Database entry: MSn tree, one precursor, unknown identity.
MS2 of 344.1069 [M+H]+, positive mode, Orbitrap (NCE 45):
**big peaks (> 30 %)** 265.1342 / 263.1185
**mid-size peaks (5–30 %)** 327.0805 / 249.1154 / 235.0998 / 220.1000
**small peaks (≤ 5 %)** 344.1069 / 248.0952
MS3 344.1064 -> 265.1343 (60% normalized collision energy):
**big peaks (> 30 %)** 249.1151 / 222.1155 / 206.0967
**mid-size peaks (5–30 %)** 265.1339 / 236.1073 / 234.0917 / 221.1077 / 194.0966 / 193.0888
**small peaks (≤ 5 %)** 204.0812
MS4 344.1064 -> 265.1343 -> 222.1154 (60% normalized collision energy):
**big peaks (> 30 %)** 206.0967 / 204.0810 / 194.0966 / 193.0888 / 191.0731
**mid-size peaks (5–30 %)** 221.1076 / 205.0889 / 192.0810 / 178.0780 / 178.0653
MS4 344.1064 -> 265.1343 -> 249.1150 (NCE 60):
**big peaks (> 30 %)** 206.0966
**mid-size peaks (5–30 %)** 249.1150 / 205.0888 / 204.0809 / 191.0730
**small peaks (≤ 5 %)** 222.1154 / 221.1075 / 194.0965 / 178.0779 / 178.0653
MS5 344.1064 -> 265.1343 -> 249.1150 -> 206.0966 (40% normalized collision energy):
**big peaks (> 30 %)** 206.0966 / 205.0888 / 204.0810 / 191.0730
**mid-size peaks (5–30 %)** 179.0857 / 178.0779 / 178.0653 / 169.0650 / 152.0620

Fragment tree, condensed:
C17H18N3O3S+ -(HNO2S)-> C17H17N2O+ -(C2H3O)-> C15H14N2+
C17H18N3O3S+ -(HNO2S)-> C17H17N2O+ -(H2N)-> C17H15NO+ -(C2H3O)-> C15H12N+
Question: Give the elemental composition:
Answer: C17H17N3O3S
Question: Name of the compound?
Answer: Enpp-1-IN-1
Question: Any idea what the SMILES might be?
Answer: COc1ccc2c(-c3ccc(CNS(N)(=O)=O)cc3)ccnc2c1
